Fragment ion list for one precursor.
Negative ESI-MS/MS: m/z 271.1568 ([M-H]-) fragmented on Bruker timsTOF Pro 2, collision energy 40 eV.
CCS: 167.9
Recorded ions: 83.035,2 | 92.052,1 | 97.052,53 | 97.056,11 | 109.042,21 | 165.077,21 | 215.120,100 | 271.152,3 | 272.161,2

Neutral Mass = 272.1637
Precursor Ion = C15H19N4O-
Fragments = 165.077 C7H9N4O-, 97.052 C3H5N4-
Formula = C15H20N4O
Smiles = c1nnc(NC(=O)C(Cc2ccccc2)C(C)C)n1C
